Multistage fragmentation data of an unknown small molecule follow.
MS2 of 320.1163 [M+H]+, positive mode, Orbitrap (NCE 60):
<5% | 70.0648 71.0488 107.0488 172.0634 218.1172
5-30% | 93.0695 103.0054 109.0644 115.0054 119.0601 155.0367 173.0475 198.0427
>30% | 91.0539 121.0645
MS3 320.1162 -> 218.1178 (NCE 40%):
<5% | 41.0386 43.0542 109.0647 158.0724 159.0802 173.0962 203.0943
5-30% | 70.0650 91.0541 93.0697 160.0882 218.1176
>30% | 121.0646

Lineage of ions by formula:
C16H19ClN3O2+ -(C3H3ClN2)-> C13H16NO2+
Q: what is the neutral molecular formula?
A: C16H18ClN3O2
Q: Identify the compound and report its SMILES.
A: COc1ccccc1CC(=O)N1CC(Cn2cc(Cl)cn2)C1
